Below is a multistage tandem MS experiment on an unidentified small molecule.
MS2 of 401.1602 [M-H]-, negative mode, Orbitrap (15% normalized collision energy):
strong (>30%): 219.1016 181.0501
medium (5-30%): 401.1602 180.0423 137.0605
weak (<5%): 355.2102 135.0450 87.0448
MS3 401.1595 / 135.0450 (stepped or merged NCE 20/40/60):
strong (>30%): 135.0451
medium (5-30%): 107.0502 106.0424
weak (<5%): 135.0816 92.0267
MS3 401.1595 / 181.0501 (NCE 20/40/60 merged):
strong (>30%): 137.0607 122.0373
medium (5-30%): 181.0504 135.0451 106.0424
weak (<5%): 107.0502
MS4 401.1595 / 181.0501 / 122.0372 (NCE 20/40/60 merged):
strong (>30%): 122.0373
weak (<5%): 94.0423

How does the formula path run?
C22H25O7-, minus C14H18O5 gives C8H7O2-
C22H25O7-, minus C13H16O3 gives C9H9O4-, minus C2H3O2 gives C7H6O2-
{"formula": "C22H26O7", "class": "Organoheterocyclic compounds > Azaphilones", "smiles": "CCCC1=CC2=C(CO1)C(=O)C(C)(OC(=O)c1c(C)cc(OC)cc1O)C(O)C2"}
